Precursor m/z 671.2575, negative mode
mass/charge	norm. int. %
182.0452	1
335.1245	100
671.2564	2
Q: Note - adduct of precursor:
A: [2M-H]-
Q: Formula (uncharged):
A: C16H20N2O6
Q: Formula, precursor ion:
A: C32H39N4O12-
Q: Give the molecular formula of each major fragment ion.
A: 335.1245 C16H19N2O6-
Q: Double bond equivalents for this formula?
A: 8
Q: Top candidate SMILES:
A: COc1cc(OC)cc(N2CC(C(=O)NCCC(=O)O)CC2=O)c1
Q: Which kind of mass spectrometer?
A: Bruker timsTOF Pro 2
Q: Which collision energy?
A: 20 eV
Q: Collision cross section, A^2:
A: 241.8
